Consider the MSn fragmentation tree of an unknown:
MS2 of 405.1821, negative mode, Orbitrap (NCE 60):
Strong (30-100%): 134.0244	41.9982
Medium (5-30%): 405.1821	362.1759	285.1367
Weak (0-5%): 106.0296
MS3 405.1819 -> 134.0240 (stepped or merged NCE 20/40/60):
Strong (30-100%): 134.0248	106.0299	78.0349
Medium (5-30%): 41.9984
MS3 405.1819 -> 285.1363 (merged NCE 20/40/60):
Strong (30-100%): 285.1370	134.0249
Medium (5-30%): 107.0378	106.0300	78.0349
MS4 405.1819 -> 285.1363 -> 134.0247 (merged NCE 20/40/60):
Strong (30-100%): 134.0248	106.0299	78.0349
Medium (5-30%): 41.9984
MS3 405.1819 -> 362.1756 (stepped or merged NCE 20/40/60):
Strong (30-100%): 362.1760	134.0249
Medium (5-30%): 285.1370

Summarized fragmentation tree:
C24H25N2O4- -(C17H21NO2)-> C7H4NO2-
C24H25N2O4- -(C7H6NO)-> C17H19NO3- -(C10H15O)-> C7H4NO2-
C24H25N2O4- -(CHNO)-> C23H24NO3-
ADDUCT	[M-H]-
FORMULA	C24H26N2O4
SMILES	NC(=O)c1cccc(Oc2ccc(NC(=O)C34CC5CC(CC(O)(C5)C3)C4)cc2)c1
